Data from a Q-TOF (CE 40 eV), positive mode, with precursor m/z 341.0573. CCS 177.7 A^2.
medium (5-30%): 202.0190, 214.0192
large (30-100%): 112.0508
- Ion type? [M+H]+
- What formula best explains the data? C14H14Cl2N4O2
- Annotate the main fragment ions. 214.0192 C10H10Cl2N+, 202.0190 C9H10Cl2N+, 112.0508 C4H6N3O+
- Present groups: amide, benzene ring, aryl chloride
- Report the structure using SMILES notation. O=C(Cn1ncn(C)c1=O)N1CCc2c(Cl)cc(Cl)cc2C1
